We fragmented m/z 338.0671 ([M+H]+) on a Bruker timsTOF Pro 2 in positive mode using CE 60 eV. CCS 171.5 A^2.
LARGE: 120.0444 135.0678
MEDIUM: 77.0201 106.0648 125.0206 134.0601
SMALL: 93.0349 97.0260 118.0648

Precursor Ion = C13H15F3NO4S+
Fragments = 135.0678 C8H9NO+; 134.0601 C8H8NO+; 77.0201 C3H3F2+
Formula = C13H14F3NO4S
Rdbe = 6
Groups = amide; benzene ring; trifluoromethyl
Smiles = CS(=O)(=O)c1ccc2c(c1)N(C(=O)CCC(F)(F)F)CCO2
